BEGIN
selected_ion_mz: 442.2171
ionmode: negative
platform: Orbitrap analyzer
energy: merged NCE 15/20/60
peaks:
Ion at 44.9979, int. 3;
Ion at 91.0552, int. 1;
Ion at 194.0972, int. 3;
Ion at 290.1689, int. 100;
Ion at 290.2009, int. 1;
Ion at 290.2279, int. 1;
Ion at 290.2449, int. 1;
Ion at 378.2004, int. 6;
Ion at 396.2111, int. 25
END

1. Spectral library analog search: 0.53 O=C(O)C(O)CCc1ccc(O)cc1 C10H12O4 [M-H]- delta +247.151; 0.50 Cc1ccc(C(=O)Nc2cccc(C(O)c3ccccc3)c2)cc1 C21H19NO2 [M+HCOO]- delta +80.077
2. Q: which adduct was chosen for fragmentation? [M+HCOO]-
3. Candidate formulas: C23H31N3OS (+0.3 ppm), C15H27N9O4 (+0.7 ppm), C13H32FN9S2 (-4.3 ppm); 28 CHNOPSFCl formulas within 5 ppm
4. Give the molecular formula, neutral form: C23H31N3OS
5. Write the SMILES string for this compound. CN(C)C1CCCCC1NC(=S)NC(c1ccccc1)C(O)c1ccccc1
